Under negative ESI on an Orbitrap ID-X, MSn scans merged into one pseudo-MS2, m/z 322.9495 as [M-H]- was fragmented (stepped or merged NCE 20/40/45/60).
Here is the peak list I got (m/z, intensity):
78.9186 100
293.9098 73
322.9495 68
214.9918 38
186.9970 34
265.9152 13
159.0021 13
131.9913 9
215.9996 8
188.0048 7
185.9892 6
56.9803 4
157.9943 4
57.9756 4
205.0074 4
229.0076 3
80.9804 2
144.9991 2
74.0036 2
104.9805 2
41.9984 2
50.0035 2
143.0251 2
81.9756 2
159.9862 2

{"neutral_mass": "323.9568", "precursor_ion": "C12H8BrN2O2S-", "fragments": "293.9098 C10H3BrN2O2S-; 265.9152 C9H3BrN2OS-; 214.9918 C10H3N2O2S-; 186.9970 C9H3N2OS-; 78.9186 Br-", "diagnostic_ions": "78.9186 = bromide", "formula": "C12H9BrN2O2S", "rdbe": "9", "groups": "benzene ring, thiophene, pyrimidine, aryl bromide", "smiles": "CCOc1c(Br)ccc2c1sc1nc[nH]c(=O)c12"}
